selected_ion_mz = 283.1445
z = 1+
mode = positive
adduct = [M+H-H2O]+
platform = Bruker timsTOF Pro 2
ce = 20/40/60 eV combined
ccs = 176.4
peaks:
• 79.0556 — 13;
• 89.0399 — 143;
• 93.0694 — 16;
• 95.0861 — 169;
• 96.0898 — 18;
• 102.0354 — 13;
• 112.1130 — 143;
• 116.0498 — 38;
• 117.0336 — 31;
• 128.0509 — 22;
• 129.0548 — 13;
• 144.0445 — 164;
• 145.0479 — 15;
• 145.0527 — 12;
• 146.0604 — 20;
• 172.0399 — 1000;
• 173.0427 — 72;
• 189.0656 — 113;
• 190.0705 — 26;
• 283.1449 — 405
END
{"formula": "C17H20N2O3", "groups": "amide, benzene ring, furan", "smiles": "CNC(=O)C1(C(=O)NC(C)c2cc3ccccc3o2)CCC1"}
